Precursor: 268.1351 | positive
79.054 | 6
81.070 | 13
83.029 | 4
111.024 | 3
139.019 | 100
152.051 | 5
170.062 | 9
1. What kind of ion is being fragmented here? [M+H]+
2. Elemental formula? C14H18FNO3
3. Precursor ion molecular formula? C14H19FNO3+
4. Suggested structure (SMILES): CN(C(=O)c1ccc(O)cc1F)C1CCC(O)CC1
5. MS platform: Bruker timsTOF Pro 2
6. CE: 40 eV
7. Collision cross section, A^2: 160.8
